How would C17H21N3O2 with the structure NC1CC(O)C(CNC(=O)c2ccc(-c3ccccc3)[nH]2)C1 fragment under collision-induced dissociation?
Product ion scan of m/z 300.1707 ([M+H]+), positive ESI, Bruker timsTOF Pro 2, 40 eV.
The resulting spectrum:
strong (>30%): 170.061 [C11H8NO+]
medium (5-30%): 96.081 [C6H10N+] 115.055 142.065 [C10H8N+]
weak (<5%): 68.049 [C4H6N+] 77.038 [C6H5+] 79.054 [C6H7+] 114.092 [C6H12NO+] 131.119 [C6H15N2O+] 144.081 [C10H10N+]
Collision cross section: 177.4
